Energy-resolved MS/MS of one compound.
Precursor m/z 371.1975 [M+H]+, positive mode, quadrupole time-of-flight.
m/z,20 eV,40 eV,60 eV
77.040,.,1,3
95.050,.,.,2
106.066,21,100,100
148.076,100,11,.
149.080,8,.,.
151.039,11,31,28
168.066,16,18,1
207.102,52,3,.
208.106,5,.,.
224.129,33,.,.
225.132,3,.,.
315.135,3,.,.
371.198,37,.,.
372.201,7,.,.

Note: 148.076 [C9H10NO+] is the top peak at low CE, replaced by 106.066 [C7H8N+] once the energy is high.
{"fragments": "224.129 C12H18NO3+; 207.102 C12H15O3+; 168.066 C8H10NO3+; 151.039 C8H7O3+; 148.076 C9H10NO+; 106.066 C7H8N+", "formula": "C21H26N2O4", "smiles": "COc1ccc(C(=O)NCc2ccc(NC(C)=O)cc2)c(OCC(C)C)c1"}
